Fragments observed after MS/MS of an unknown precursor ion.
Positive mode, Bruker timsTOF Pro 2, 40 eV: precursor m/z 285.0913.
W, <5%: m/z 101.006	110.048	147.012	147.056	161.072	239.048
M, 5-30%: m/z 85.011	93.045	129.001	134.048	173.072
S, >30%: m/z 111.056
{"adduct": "[M+H]+", "formula": "C12H16N2O4S", "name": "N-(2-ethoxypyridin-3-yl)-1,1-dioxo-1lambda6-thiolane-3-carboxamide", "smiles": "CCOc1ncccc1NC(=O)C1CCS(=O)(=O)C1"}
